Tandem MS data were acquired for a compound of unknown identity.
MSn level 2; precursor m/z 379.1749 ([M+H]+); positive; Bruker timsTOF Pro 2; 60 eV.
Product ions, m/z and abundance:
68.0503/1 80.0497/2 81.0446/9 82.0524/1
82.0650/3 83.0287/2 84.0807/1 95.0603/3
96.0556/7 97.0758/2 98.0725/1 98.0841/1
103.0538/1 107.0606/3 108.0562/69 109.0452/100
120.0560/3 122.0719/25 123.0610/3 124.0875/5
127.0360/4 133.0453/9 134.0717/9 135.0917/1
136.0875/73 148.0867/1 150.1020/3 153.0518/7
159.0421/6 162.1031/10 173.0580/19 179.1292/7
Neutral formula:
C19H21F3N4O
Q: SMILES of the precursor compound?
O=C(CC(c1ccccc1)C(F)(F)F)N1CCCN(c2cccnn2)CC1
